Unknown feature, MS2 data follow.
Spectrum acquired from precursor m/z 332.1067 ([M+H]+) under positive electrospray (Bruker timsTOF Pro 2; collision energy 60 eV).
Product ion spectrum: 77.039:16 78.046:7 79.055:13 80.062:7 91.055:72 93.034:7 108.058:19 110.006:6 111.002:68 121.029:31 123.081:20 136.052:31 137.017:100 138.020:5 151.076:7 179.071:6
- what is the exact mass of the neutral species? 331.0991
- Which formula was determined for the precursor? C16H18N3O3S+
- Which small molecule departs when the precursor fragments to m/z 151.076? C7H7N3OS
- Peaks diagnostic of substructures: 77.039 = phenyl
- Neutral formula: C16H17N3O3S
- Which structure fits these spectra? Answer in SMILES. COc1cc(C(=O)NCc2cn3ccsc3n2)cc(OC)c1C
